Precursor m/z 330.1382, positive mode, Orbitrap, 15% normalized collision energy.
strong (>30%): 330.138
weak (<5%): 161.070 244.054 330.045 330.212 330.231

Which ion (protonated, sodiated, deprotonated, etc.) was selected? [M+H]+
Which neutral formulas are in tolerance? C16H19N5OS (-0.3 ppm), C14H21FN3O3P (+1.4 ppm), C11H22F2N3O4P (-2.1 ppm), C17H20N3O2P (+4.9 ppm); 22 CHNOPSFCl formulas within 5 ppm
What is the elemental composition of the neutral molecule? C16H19N5OS
Structure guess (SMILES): CC(C)c1nsc(N2CCN(c3nc4ccccc4o3)CC2)n1
